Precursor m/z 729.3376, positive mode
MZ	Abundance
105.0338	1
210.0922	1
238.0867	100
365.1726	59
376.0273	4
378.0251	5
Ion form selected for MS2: [2M+H]+. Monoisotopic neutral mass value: 364.1648. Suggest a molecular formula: C19H20N6O2. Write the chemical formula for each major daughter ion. 365.1726 C19H21N6O2+, 238.0867 C15H12NO2+. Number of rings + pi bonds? 13. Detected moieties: amide, benzene ring. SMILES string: Cc1ccc(C(=O)NC(C)c2nnnn2C)cc1NC(=O)c1ccccc1. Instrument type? Bruker timsTOF Pro 2. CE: 20/40/60 eV combined. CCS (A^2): 259.5.
